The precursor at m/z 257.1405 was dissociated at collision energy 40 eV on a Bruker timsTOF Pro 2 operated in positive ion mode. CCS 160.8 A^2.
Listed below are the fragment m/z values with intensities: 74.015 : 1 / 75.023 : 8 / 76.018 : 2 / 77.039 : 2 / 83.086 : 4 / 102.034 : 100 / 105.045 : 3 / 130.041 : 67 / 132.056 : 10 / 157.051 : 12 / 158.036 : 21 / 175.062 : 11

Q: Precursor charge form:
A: [M+H]+
Q: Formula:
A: C14H16N4O
Q: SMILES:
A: c1(C(=O)NCC2CCCC2)nnc2ccccc2n1
